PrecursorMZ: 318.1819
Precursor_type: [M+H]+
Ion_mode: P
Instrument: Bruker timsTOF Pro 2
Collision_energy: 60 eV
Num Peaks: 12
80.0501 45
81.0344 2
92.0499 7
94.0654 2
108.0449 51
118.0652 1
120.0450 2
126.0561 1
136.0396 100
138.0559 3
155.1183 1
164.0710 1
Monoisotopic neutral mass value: 317.1739
Candidate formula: C17H23N3O3
Peak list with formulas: 138.0559 C7H8NO2+; 136.0396 C7H6NO2+; 108.0449 C6H6NO+; 92.0499 C6H6N+; 80.0501 C5H6N+
Resolved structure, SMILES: CCOc1nc(C)ccc1C(=O)N1CCCC2C(=O)N(C)CC21
Exam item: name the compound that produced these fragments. (4aR,7aS)-1-(2-ethoxy-6-methylpyridine-3-carbonyl)-6-methyl-octahydro-1H-pyrrolo[3,4-b]pyridin-5-one
